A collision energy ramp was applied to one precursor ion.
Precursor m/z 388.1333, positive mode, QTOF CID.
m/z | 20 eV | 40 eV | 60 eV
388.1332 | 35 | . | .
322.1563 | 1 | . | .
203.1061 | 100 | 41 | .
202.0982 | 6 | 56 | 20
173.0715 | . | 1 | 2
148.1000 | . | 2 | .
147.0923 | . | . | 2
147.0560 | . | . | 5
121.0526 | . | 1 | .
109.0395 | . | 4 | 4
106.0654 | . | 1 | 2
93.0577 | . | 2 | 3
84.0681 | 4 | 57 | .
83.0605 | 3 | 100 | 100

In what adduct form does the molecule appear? [M+H]+. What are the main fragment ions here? 202.0982 C11H12N3O+, 84.0681 C4H8N2+, 83.0605 C4H7N2+. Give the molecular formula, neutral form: C19H21N3O4S. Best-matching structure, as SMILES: c1(C)c(NS(=O)(=O)c2ccc(OC)c(C)c2)c(=O)n(-c2ccccc2)n1C.
